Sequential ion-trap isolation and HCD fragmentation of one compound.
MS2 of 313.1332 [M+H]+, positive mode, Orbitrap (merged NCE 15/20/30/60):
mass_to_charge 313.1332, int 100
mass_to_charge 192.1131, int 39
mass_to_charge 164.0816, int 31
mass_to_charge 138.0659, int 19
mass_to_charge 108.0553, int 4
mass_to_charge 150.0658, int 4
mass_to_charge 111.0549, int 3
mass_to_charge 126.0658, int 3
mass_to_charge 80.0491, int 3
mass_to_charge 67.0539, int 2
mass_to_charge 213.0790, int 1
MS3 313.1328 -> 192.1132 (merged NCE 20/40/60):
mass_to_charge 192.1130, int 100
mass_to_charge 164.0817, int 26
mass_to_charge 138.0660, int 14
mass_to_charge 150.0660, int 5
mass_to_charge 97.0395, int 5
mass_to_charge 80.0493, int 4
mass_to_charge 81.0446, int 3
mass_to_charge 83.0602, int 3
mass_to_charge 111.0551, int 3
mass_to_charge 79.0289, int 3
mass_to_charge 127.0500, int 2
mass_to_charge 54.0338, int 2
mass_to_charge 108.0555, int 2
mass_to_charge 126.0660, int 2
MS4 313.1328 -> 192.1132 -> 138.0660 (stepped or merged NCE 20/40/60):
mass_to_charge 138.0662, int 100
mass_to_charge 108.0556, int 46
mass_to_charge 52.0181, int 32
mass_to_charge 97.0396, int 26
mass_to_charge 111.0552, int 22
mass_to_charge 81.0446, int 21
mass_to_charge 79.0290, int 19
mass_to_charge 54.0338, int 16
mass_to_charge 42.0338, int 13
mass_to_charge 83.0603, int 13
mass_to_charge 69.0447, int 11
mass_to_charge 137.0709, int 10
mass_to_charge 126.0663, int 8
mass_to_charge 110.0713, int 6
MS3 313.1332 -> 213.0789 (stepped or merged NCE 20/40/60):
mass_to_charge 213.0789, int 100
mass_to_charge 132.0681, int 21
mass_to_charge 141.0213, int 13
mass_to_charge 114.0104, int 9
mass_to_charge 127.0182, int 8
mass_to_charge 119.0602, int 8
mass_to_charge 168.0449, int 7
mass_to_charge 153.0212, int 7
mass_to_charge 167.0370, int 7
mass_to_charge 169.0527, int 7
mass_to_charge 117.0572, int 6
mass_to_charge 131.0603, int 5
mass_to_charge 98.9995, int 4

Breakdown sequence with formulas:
C13H21N4O3S+ -(C3H7NO2S)-> C10H14N3O+ -(C4H6)-> C6H8N3O+
Formula: C13H20N4O3S
Smiles: COc1nccnc1N1CCCC(NS(=O)(=O)C2CC2)C1
